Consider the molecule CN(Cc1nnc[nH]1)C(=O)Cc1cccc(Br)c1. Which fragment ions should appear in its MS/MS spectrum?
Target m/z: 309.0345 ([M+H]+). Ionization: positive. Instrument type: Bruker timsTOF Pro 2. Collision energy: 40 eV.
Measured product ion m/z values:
<masses>70.041 89.040 90.047 113.083 168.965</masses>
<heights>89 5 5 87 100</heights>
